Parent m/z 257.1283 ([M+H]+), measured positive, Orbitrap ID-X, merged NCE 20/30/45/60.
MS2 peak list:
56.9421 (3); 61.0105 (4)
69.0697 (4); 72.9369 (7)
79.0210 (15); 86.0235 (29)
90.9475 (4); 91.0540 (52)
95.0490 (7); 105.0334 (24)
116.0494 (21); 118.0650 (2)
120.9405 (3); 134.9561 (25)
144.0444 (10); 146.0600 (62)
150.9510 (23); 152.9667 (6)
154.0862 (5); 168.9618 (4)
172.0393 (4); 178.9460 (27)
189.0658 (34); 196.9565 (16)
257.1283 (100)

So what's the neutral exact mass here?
256.1212
What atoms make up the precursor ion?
C15H17N2O2+
Which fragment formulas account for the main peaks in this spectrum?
189.0658 C10H9N2O2+; 146.0600 C9H8NO+; 116.0494 C8H6N+
What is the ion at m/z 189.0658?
C10H9N2O2+
The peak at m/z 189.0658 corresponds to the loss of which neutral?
C5H8
What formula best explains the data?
C15H16N2O2
Note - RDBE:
9
Present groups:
amide, benzene ring
Annotation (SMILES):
O=C(NC1CCCC1)c1cnc(-c2ccccc2)o1
